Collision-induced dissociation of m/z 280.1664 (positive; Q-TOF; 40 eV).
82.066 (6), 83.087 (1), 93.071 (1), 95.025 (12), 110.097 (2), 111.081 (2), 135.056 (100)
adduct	[M+H]+
formula	C14H21N3O3
fragments	135.056 C7H7N2O+; 95.025 C4H3N2O+; 82.066 C5H8N+
rdbe	6
smiles	O=C(NCCC1(O)CCCOC1)c1cnn(C2CC2)c1
